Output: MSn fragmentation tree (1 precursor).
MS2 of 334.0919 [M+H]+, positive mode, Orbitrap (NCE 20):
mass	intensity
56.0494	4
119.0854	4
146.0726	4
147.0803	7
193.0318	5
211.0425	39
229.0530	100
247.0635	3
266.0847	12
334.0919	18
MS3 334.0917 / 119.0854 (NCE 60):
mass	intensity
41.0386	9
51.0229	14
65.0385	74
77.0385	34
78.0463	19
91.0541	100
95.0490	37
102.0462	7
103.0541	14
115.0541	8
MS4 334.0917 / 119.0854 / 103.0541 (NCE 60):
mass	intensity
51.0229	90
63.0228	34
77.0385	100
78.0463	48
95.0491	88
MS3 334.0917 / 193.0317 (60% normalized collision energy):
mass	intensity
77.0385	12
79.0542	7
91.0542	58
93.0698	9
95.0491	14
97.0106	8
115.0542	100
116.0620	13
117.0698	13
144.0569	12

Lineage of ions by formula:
C14H18F2NO4S+, minus C5H7F2NO4S gives C9H11+, minus CH4 gives C8H7+
C14H18F2NO4S+, minus C4H9F2NO2 gives C10H9O2S+
- Based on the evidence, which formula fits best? C14H17F2NO4S
- Deduced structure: CC1(C)Cc2cccc(S(=O)(=O)N3CC(OC(F)F)C3)c2O1
